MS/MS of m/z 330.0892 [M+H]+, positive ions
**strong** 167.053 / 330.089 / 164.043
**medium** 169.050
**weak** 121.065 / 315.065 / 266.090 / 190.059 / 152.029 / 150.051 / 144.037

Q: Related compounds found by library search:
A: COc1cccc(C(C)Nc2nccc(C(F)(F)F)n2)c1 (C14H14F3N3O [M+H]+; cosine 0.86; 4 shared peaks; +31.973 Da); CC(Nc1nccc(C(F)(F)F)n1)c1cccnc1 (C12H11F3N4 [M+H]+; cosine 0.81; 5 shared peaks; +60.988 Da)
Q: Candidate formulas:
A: C14H14F3N3OS (+2.9 ppm), C13H25Cl2NS2 (+4.2 ppm), C10H14F3N3O6 (-4.7 ppm), C11H13ClFN7O2 (+4.8 ppm), C9H15N9OS2 (-6.6 ppm); 74 CHNOPSFCl formulas within 10 ppm
Q: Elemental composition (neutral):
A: C14H14F3N3OS
Q: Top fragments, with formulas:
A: 315.065 C13H12F3N3OS+; 167.053 C9H11OS+; 164.043 C5H5F3N3+
Q: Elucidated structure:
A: CC(Nc1nccc(C(F)(F)F)n1)c1ccc(S(C)=O)cc1
Q: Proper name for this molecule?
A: N-[1-(4-methanesulfinylphenyl)ethyl]-4-(trifluoromethyl)pyrimidin-2-amine
Q: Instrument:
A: Bruker timsTOF Pro 2
Q: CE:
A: 20 eV
Q: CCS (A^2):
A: 171.3
